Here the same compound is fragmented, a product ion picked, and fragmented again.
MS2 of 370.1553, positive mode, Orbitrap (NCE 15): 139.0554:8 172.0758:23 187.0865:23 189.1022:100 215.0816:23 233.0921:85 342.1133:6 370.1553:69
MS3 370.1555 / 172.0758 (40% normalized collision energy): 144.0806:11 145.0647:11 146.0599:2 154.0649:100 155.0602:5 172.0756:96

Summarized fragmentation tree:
C20H21FN3O3+, minus C9H11FN2O2 gives C11H10NO+
Adduct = [M+H]+
Formula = C20H20FN3O3
Smiles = c1(F)cc(CNC(=O)N2CCC3(C2)C(=O)Nc2ccccc23)cc(OC)c1
